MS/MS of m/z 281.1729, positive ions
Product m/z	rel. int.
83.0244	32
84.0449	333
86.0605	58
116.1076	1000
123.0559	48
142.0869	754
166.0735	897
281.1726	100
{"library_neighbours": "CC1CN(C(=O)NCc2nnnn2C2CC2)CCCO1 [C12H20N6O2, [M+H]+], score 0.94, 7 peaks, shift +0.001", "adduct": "[M+H]+", "candidate_formulas": "C10H25N4O3P (-2.9 ppm), C12H20N6O2 (+3.0 ppm), C11H25ClN4O2 (-3.5 ppm), C12H28N2OS2 (+4.7 ppm), C17H22F2O (+6.3 ppm); 14 CHNOPSFCl formulas within 10 ppm", "formula": "C12H20N6O2", "fragments": "166.0735 C6H8N5O+, 142.0869 C7H12NO2+, 116.1076 C6H14NO+", "smiles": "CC1COCCCN1C(=O)NCc1nnnn1C1CC1", "instrument": "Bruker timsTOF Pro 2", "collision_energy": "20 eV", "ccs": "165.4"}
